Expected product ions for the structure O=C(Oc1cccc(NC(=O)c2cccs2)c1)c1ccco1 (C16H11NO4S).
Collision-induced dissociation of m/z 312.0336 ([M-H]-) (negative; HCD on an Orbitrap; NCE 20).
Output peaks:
strong (>30%): 312.0327 [C16H10NO4S-] 82.9955 [C4H3S-]
medium (5-30%): 134.0241 [C7H4NO2-] 92.9976 [C5HO2-] 228.0292 [C12H6NO4-]
